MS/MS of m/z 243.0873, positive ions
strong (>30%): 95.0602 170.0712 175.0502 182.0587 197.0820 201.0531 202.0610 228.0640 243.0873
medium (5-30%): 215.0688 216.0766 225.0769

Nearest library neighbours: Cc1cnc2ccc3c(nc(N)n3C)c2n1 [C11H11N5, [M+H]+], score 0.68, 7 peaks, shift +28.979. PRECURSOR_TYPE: [M+H]+. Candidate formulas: C8H15FO7 (-0.7 ppm), C12H10N4O2 (-1.5 ppm), C11H14O6 (+4.1 ppm), C9H19FO2S2 (-4.2 ppm), C9H16F2O3S (+5.0 ppm); 9 CHNOPSFCl formulas within 5 ppm. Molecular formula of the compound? C12H10N4O2. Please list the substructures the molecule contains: carboxylic acid, pyridine, imidazole, pyrazole. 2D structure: Cn1cc(-c2cn3ccc(C(=O)O)cc3n2)cn1. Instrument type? Orbitrap ID-X. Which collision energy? NCE 45%.
